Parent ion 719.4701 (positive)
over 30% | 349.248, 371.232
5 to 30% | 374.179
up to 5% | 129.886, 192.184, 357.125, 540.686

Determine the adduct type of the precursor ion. [2M+Na]+
Which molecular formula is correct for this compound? C20H32N2O3
Substructure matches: methoxy, urea, benzene ring, piperidine
Elucidated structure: C(COc1ccc(C(C)(C)C)cc1)NC(=O)N1CCC(OC)CC1C
MS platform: Bruker timsTOF Pro 2
Energy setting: stepped 20/40/60 eV
CCS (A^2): 269.1
